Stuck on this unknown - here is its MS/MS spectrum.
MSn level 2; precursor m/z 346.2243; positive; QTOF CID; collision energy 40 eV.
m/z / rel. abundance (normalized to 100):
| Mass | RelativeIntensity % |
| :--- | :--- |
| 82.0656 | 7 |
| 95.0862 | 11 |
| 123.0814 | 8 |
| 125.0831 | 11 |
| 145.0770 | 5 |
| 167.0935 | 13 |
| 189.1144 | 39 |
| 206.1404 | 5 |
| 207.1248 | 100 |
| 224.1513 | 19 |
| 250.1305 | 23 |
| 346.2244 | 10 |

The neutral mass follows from [M+H]+ as 346.2243 - 1.0073 = 345.2170 Da.
Mass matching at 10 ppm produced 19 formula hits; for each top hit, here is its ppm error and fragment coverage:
C18H27N5O2 +1.6 ppm, 100%
C16H32N3O3P -3.2 ppm, 98%
C17H31NO6 +5.5 ppm, 98%
Since C18H27N5O2 explains more fragment intensity than any rival, it was chosen (+1.6 ppm, RDBE 8).
Diagnostic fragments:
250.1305 C11H16N5O2+, loss of C7H12
224.1513 C10H18N5O+, loss of C8H10O
207.1248 C10H15N4O+, loss of C8H13NO
189.1144 C10H13N4+, loss of C8H15NO2
167.0935 C7H11N4O+, loss of C11H17NO
For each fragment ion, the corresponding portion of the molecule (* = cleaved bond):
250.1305 *C(=O)NCC1CC(O)CN1c1cc(NC)ncn1
224.1513 *NCC1CC(O)CN1c1cc(NC)ncn1
207.1248 *CC1CC(O)CN1c1cc(NC)ncn1
189.1144 *CC1CC(*)CN1c1cc(NC)ncn1
The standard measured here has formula C18H27N5O2 and structure CNc1cc(N2CC(O)CC2CNC(=O)CC2=CCCCC2)ncn1.
